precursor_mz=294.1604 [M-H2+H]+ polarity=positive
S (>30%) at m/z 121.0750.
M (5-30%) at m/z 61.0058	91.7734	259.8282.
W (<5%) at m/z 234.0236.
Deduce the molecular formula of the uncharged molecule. C18H21N3O. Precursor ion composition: C18H20N3O+. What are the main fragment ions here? 121.0750 C7H9N2+. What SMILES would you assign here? Cc1nc(C)c(C(=O)NC2CCCc3ccccc32)nc1C. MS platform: Bruker timsTOF Pro 2. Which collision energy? stepped 20/40/60 eV. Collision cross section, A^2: 166.2.
